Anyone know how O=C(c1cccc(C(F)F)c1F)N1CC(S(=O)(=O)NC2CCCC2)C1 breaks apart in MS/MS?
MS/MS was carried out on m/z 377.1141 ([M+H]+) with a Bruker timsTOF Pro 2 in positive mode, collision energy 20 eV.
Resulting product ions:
{"peaks": [[377.114,100,"C16H20F3N2O3S+"],[309.052,99,"C11H12F3N2O3S+"],[124.113,48],[173.022,46,"C8H4F3O+"],[313.153,10],[98.097,5],[126.128,5],[228.064,5]]}
